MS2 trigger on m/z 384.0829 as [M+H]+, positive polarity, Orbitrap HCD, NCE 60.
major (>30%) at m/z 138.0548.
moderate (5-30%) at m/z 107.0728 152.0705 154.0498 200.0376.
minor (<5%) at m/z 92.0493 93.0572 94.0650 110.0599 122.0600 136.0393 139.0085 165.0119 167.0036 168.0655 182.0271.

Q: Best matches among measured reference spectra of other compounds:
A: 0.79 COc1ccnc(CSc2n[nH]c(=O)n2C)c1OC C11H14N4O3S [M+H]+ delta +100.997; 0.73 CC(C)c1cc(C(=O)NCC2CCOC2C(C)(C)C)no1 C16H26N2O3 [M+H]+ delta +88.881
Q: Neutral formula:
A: C16H15F2N3O4S
Q: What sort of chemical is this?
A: Organoheterocyclic compounds > Benzimidazoles > Sulfinylbenzimidazoles
Q: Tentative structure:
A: COc1ccnc(C[S+]([O-])c2nc3ccc(OC(F)F)cc3[nH]2)c1OC
Q: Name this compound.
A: pantoprazole
